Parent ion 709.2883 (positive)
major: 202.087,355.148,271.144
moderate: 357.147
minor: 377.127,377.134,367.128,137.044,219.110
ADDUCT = [2M+H]+
FORMULA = C20H22N2O2S
FRAGMENTS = 355.148 C20H23N2O2S+; 271.144 C16H19N2O2+; 202.087 C12H12NO2+
SMILES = O=C1CCCN1Cc1ccc(C(=O)N2CCCC2c2cccs2)cc1
INSTRUMENT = Bruker timsTOF Pro 2
COLLISION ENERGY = 40 eV
CCS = 255.4
